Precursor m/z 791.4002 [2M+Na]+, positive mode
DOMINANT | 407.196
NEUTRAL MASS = 384.2049
FORMULA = C22H28N2O4
INSTRUMENT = Bruker timsTOF Pro 2
COLLISION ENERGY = 40 eV
CCS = 275.4
